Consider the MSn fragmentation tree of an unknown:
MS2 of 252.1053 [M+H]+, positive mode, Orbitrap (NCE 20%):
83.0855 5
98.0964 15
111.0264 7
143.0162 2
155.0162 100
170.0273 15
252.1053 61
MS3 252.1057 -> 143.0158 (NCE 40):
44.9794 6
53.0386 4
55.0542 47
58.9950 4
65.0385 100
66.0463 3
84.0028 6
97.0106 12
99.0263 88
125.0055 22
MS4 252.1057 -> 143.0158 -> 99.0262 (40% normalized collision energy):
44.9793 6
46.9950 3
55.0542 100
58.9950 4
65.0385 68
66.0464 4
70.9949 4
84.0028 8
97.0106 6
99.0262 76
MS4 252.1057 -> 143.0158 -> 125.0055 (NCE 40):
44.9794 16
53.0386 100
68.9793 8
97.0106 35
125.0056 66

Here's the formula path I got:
C13H18NO2S+ -(C7H11N)-> C6H7O2S+ -(CO2)-> C5H7S+
C13H18NO2S+ -(C7H11N)-> C6H7O2S+ -(H2O)-> C6H5OS+
Formula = C13H17NO2S
Smiles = O=C(O)c1cc2c(s1)CN(C1CCCCC1)C2
